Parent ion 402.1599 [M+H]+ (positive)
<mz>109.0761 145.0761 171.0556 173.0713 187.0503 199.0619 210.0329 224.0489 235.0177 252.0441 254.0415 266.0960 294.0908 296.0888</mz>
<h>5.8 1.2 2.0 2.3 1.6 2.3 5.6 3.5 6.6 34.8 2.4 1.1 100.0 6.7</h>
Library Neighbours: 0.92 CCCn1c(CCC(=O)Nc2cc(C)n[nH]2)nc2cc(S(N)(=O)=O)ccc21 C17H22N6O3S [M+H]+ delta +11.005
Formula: C19H23N5O3S
Fragments: 294.0908 C13H16N3O3S+; 224.0489 C9H10N3O2S+; 210.0329 C8H8N3O2S+; 109.0761 C6H9N2+
Rdbe: 11
Name: N-(5-methylpyridin-2-yl)-3-(1-propyl-5-sulfamoyl-1H-1,3-benzodiazol-2-yl)propanamide
Smiles: CCCn1c(CCC(=O)Nc2ccc(C)cn2)nc2cc(S(N)(=O)=O)ccc21
Instrument: Bruker timsTOF Pro 2
Collision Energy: 40 eV
Ccs: 201.1
